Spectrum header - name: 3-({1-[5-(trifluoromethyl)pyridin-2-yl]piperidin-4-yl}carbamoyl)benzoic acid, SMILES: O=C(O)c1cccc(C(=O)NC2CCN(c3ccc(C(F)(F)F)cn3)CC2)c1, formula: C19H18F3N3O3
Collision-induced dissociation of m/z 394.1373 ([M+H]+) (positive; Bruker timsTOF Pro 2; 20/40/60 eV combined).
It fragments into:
strong (>30%): 149.0244 175.0485 229.0951 394.1382
medium (5-30%): 121.0292 146.0220 201.0639
weak (<5%): 65.0390 93.0341 148.0379 374.1320
Ion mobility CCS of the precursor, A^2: 192.5
